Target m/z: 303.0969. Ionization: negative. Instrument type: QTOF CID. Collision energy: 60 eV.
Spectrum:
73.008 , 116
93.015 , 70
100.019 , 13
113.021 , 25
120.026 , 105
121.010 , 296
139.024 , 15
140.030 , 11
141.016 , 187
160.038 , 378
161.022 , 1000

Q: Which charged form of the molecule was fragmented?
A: [M-H]-
Q: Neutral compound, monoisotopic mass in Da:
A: 304.1035
Q: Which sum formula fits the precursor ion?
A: C13H14F3N2O3-
Q: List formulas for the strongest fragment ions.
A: 161.022 C7H4F3O-, 73.008 C6H-
Q: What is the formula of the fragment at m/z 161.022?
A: C7H4F3O-
Q: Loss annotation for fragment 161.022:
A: C6H10N2O2
Q: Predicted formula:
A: C13H15F3N2O3
Q: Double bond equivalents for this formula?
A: 6
Q: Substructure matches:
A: amide, urea, benzene ring, trifluoromethyl
Q: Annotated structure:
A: CCCNC(=O)NC(=O)COc1cccc(C(F)(F)F)c1
